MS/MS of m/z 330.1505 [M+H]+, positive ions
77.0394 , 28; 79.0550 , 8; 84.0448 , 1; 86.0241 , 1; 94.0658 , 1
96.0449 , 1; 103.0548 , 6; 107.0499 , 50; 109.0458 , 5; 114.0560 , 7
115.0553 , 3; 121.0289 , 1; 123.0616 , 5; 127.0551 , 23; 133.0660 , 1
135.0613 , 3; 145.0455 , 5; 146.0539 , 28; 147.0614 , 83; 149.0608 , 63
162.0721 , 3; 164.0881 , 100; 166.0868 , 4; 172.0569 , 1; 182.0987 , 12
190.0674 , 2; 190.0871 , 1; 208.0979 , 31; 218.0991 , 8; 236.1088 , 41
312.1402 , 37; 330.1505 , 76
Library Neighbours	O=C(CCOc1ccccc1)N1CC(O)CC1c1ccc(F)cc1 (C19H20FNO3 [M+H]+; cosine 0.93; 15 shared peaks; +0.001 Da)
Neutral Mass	329.1427
Candidate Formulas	C10H23N3O9 (-0.6 ppm), C13H28ClNO4S (+1.4 ppm), C19H20FNO3 (+1.5 ppm), C11H24FN3O5S (+3.5 ppm), C11H19N7O5 (-4.7 ppm); 45 CHNOPSFCl formulas within 10 ppm
Formula	C19H20FNO3
Diagnostic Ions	109.0458 = fluorobenzyl
Smiles	O=C(CCOc1ccccc1)N1CC(O)CC1c1cccc(F)c1
Name	1-[2-(3-fluorophenyl)-4-hydroxypyrrolidin-1-yl]-3-phenoxypropan-1-one
Instrument	Bruker timsTOF Pro 2
Collision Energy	20/40/60 eV combined
Ccs	179.3
